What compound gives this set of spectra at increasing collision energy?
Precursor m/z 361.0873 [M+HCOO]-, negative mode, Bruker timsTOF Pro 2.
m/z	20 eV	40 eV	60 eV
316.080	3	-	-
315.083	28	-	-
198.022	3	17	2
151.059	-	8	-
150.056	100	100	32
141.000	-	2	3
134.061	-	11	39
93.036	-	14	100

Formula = C13H17FN2O4S
Smiles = CNC(=O)c1ccc(S(=O)(=O)N2CC(F)CC2CO)cc1
